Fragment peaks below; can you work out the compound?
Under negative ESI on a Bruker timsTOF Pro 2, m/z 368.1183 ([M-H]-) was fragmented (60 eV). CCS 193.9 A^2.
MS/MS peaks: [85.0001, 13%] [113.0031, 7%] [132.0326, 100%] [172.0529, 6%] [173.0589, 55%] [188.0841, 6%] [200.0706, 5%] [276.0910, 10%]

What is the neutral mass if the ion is [M-H]-? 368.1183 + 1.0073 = 369.1256 Da.
Formula: C18H19N5O2S, -1.0 ppm, RDBE 12 (one of 92 candidates at 10 ppm).
Top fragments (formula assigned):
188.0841 C10H10N3O-, loss of C8H8N2OS
172.0529 C9H6N3O-, loss of C9H12N2OS
85.0001 C3H3NS-, loss of C15H15N4O2
Fragment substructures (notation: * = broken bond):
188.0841 *c1nnc(C)n1-c1ccc(OC)cc1
Record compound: 2-{[4-(4-methoxyphenyl)-5-methyl-4H-1,2,4-triazol-3-yl]sulfanyl}-N-[(pyridin-3-yl)methyl]acetamide [C18H19N5O2S] COc1ccc(-n2c(C)nnc2SCC(=O)NCc2cccnc2)cc1
